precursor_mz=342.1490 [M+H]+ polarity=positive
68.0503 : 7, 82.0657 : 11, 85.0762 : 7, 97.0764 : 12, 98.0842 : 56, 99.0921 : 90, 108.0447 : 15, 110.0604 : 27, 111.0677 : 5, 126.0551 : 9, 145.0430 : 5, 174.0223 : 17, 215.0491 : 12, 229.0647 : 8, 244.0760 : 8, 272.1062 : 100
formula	C15H23N3O4S
fragments	272.1062 C11H18N3O3S+, 174.0223 C6H8NO3S+, 110.0604 C6H8NO+, 99.0921 C5H11N2+, 98.0842 C5H10N2+
rdbe	6
smiles	COc1cncc(S(=O)(=O)N2CCCN(C(=O)C(C)C)CC2)c1
name	1-{4-[(5-methoxypyridin-3-yl)sulfonyl]-1,4-diazepan-1-yl}-2-methylpropan-1-one
instrument	Bruker timsTOF Pro 2
collision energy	40 eV
ccs	174.4
